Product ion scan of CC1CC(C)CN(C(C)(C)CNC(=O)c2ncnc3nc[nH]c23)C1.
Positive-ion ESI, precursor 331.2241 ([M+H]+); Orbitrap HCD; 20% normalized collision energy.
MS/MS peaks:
strong (>30%): 114.128 [C7H16N+] 218.104 [C10H12N5O+] 331.224 [C17H27N6O+]
weak (<5%): 154.159 [C10H20N+] 200.093 [C10H10N5+]
